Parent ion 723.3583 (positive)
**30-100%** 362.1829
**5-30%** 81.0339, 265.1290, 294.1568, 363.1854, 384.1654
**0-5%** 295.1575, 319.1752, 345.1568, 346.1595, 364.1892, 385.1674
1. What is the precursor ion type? [2M+H]+
2. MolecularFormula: C17H23N5O4
3. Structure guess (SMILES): C(=O)(Cn1cc(NC(=O)NCc2ccco2)cn1)N1CC(C)OC(C)C1
4. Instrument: Bruker timsTOF Pro 2
5. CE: 40 eV
6. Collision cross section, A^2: 266.5
